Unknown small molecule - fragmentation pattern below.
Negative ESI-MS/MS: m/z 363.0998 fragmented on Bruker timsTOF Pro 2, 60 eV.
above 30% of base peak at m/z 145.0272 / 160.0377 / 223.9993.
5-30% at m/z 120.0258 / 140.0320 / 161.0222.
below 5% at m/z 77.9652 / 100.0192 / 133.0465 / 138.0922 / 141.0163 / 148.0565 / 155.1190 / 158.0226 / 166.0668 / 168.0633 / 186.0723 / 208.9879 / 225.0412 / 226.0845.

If [M-H]- is correct, the neutral compound is 363.0998 + 1.0073 = 364.1071 Da.
Elemental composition C15H19F3N2O3S (+0.6 ppm, RDBE 6), picked from 126 formulas within 10 ppm.
Product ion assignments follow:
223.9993 C7H5F3NO2S-, loss of C8H13NO
155.1190 C8H15N2O-, loss of C7H3F3O2S
145.0272 C7H4F3-, loss of C8H14N2O3S
77.9652 NO2S-, loss of C15H18F3NO
Pieces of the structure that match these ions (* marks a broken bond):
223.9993 *NS(=O)(=O)c1ccc(C(F)(F)F)cc1
155.1190 *NC1(C(=O)NCC)CCCC1
145.0272 *c1ccc(C(F)(F)F)cc1
77.9652 *NS(*)(=O)=O
With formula C15H19F3N2O3S, the structure that explains the spectrum is CCNC(=O)C1(NS(=O)(=O)c2ccc(C(F)(F)F)cc2)CCCC1.
